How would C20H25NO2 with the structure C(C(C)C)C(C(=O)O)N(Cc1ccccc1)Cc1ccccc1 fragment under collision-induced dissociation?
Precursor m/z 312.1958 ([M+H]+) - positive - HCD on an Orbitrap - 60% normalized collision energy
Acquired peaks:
Ion m/z, Abundance %, label
44.049, 2.0, 
65.038, 2.2, 
91.054, 100.0, C7H7+
117.069, 2.1, 
132.080, 5.6, C9H10N+
146.096, 9.1, C10H12N+
165.070, 2.2, 
166.077, 3.7, 
